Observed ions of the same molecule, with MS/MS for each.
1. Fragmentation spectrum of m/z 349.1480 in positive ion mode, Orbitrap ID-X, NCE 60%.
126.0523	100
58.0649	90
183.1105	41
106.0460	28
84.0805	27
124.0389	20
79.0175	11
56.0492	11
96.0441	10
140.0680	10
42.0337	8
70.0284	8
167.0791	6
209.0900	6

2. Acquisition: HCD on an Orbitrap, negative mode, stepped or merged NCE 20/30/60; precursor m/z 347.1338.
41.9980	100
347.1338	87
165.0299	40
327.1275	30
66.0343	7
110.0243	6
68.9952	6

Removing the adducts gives 348.1407 from 349.1480 as [M+H]+, 348.1411 from 347.1338 as [M-H]-.
Formula: C14H19F3N4O3
Fragments: from the [M-H]- precursor, 327.1275 C14H17F2N4O3-; 165.0299 C7H5N2O3-; 110.0243 C5H4NO2-; 66.0343 C4H4N-; 41.9980 CNO-
Smiles: CC1CN(C(=O)NCc2ccc(C(N)=O)o2)CCN1CC(F)(F)F
